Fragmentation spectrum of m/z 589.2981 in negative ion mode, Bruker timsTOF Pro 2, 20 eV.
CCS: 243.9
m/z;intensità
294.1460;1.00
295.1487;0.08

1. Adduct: [2M-H]-
2. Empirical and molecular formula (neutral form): C14H21N3O4
3. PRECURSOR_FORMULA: C28H41N6O8-
4. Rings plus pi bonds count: 6
